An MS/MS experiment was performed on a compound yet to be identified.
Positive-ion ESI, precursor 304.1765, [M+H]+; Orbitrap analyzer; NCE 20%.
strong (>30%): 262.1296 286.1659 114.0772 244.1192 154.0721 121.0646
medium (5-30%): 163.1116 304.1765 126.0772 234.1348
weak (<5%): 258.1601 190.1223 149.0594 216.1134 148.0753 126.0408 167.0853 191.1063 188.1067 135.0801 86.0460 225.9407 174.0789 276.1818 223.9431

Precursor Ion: C15H22N5O2+
Fragments: 286.1659 C15H20N5O+; 262.1296 C12H16N5O2+; 244.1192 C12H14N5O+; 154.0721 C5H8N5O+; 114.0772 C3H8N5+
Neutral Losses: H2O (water) to 286.1659; C3H6 (propene) to 262.1296
Formula: C15H21N5O2
Rdbe: 8
Smiles: CCn1nnc(NC(=O)COc2cc(C)ccc2C(C)C)n1
